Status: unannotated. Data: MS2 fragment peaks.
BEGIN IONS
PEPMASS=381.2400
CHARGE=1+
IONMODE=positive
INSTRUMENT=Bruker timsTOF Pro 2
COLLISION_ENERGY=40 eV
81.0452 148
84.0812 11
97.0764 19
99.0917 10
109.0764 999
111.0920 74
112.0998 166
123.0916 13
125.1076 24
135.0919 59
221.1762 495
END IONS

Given [M+H]+, one obtains M = 381.2400 - 1.0073 = 380.2327 Da.
Mass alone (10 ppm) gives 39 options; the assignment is C21H28N6O, error +0.7 ppm, RDBE 11.
Breaking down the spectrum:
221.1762 C12H21N4+, loss of C9H8N2O
112.0998 C6H12N2+, loss of C15H17N4O
111.0920 C6H11N2+, loss of C15H18N4O
109.0764 C6H9N2+, loss of C15H20N4O
81.0452 C4H5N2+, loss of C17H24N4O
Hence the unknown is CCn1nccc1CN1CCN(C(C)c2nc(-c3ccc(C)cc3)no2)CC1, corresponding to C21H28N6O.
